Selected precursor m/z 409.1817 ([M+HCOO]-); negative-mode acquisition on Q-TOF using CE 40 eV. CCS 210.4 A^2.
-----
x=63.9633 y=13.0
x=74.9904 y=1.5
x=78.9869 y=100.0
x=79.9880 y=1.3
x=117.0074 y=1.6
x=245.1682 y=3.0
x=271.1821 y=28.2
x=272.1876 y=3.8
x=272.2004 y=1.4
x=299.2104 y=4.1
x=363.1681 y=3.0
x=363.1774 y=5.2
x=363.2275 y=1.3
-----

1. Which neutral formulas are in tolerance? C19H28N2O3S (+3.9 ppm), C21H26F2O3 (-4.1 ppm), C22H24F4 (+5.7 ppm), C16H26F2N2O5 (+6.9 ppm), C16H30ClFN4S (-7.9 ppm); 54 CHNOPSFCl formulas within 10 ppm
2. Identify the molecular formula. C19H28N2O3S
3. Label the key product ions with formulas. 363.1774 C19H27N2O3S-, 299.2104 C19H27N2O-, 271.1821 C17H23N2O-, 78.9869 CH3O2S-, 63.9633 O2S-
4. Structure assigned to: N-(1,1-dioxo-1lambda6-thiolan-3-yl)-4-[2-(4-methylphenyl)ethyl]piperidine-1-carboxamide
5. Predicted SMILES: Cc1ccc(CCC2CCN(C(=O)NC3CCS(=O)(=O)C3)CC2)cc1
